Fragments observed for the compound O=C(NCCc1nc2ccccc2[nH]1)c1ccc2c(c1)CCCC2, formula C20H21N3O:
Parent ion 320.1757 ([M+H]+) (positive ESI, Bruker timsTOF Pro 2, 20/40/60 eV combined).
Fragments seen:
- MAJOR: 145.077, 159.081, 320.176
- MODERATE: 91.054, 92.051, 116.062, 129.070, 131.086
- MINOR: 115.054, 302.165
